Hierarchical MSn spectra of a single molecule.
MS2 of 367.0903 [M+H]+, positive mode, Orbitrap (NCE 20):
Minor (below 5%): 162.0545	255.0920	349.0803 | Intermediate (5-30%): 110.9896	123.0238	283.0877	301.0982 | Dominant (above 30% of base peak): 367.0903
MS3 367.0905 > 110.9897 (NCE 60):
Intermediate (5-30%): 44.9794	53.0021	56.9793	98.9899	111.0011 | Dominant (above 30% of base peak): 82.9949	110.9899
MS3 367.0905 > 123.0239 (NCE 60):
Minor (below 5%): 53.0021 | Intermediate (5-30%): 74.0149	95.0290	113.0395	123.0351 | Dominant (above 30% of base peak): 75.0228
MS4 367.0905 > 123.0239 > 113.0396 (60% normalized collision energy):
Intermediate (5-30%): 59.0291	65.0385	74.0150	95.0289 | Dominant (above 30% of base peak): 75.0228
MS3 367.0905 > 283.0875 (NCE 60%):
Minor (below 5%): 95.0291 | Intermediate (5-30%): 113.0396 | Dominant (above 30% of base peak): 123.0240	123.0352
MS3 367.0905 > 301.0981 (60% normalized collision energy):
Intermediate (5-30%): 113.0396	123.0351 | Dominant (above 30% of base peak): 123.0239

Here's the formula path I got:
C20H16FN2O2S+ -(C15H13FN2O)-> C5H3OS+
C20H16FN2O2S+ -(C13H12N2OS)-> C7H4FO+
C20H16FN2O2S+ -(C4H4S)-> C16H12FN2O2+
FORMULA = C20H15FN2O2S
SMILES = O=C(Nc1ccc2c(c1)N(C(=O)c1cccs1)CC2)c1ccc(F)cc1
